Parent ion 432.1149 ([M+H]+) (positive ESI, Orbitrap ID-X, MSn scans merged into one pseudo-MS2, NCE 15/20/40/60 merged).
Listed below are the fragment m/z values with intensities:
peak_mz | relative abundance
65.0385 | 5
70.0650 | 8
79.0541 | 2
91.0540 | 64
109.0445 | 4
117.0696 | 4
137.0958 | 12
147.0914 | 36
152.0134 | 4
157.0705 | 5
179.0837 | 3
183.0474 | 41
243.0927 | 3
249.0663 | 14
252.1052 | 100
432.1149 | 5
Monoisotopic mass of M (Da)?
431.1070
Precursor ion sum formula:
C21H23ClN3O3S+
Loss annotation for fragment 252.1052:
C8H5ClN2O
Predicted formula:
C21H22ClN3O3S
SMILES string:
c1(Cl)ccc(-c2noc(C3CCCN3S(=O)(=O)c3ccc(CCC)cc3)n2)cc1
Known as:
3-(4-CHLOROPHENYL)-5-[1-(4-PROPYLBENZENESULFONYL)PYRROLIDIN-2-YL]-1,2,4-OXADIAZOLE
